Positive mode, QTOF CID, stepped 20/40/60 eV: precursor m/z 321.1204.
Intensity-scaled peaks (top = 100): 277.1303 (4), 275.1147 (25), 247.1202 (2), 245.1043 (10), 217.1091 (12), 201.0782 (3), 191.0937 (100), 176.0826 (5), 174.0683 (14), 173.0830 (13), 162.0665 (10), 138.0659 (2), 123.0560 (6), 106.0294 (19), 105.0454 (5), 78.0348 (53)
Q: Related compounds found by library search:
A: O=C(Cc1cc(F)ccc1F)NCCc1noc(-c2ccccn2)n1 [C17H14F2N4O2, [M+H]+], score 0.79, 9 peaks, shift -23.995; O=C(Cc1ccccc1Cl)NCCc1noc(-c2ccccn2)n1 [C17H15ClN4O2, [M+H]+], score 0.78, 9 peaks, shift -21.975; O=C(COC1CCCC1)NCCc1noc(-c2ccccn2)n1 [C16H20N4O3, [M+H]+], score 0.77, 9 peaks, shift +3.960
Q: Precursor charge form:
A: [M+H]+
Q: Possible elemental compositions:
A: C14H16N4O5 (+3.3 ppm), C12H18F2N4O2S (+4.0 ppm), C14H16F4N2O2 (-5.2 ppm), C7H16F4N8S (-7.4 ppm); 56 CHNOPSFCl formulas within 10 ppm
Q: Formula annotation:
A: C14H16N4O5
Q: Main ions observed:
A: 275.1147 C13H15N4O3+, 245.1043 C12H13N4O2+, 217.1091 C11H13N4O+, 191.0937 C9H11N4O+, 174.0683 C9H8N3O+, 173.0830 C9H9N4+, 162.0665 C8H8N3O+, 78.0348 C5H4N+
Q: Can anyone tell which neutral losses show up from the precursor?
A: CH2O2 (formic acid (or H2O + CO)) to 275.1147
Q: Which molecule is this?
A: 2-methoxy-2-methyl-2-({2-[5-(pyridin-2-yl)-1,2,4-oxadiazol-3-yl]ethyl}carbamoyl)acetic acid
Q: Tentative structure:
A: COC(C)(C(=O)O)C(=O)NCCc1noc(-c2ccccn2)n1
